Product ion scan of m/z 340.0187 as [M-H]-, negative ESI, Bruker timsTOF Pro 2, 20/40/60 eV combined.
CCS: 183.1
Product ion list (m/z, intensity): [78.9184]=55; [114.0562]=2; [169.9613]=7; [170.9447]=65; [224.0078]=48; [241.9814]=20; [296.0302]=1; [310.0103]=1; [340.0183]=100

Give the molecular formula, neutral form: C14H16BrNO4. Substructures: carboxylic acid, amide, benzene ring, pyrrolidine, aryl bromide. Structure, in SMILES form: CC(Oc1cccc(Br)c1)C(=O)N1CCC(C(=O)O)C1. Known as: 1-[2-(3-bromophenoxy)propanoyl]pyrrolidine-3-carboxylic acid.
